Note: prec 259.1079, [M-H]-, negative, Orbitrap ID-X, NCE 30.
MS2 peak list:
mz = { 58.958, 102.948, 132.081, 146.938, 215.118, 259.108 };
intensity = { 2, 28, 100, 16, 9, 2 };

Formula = C14H16N2O3
Groups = carboxylic acid, lactam, pyridine
Smiles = c1cc(C2C(C(=O)O)CCC(=O)N2C2CC2)ccn1
